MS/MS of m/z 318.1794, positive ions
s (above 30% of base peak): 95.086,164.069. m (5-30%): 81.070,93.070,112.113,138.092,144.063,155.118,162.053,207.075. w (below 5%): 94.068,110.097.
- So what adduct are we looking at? [M+H]+
- Which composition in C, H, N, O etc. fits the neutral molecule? C15H22F3N3O
- Give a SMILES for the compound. O=C(NCC12CNCC1(C(F)(F)F)C2)N1CC2(CCCC2)C1
- Instrument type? Bruker timsTOF Pro 2
- Which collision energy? 40 eV
- CCS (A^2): 171.7
